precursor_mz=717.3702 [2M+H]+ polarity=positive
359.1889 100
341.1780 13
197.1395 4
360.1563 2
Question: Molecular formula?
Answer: C19H23FN4O2
Question: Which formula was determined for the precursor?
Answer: C38H47F2N8O4+
Question: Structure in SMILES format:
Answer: Cn1cnnc1C1CC(O)C(CNC(=O)CC=Cc2ccccc2F)C1
Question: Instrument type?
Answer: Bruker timsTOF Pro 2
Question: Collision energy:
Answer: 40 eV
Question: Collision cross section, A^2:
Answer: 247.8
